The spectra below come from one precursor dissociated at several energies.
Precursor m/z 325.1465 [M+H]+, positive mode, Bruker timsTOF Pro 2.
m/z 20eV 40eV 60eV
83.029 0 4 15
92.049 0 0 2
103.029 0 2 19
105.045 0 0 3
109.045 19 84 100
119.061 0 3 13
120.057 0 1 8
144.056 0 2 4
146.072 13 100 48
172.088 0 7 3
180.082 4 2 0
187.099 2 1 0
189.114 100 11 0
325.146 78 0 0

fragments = 146.072 C8H8N3+; 119.061 C7H7N2+; 109.045 C7H6F+; 103.029 C6H3N2+
formula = C18H17FN4O
smiles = C1CN(c2cc(C#N)ccn2)CCN1C(=O)Cc1cccc(F)c1
name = 2-{4-[2-(3-fluorophenyl)acetyl]piperazin-1-yl}pyridine-4-carbonitrile
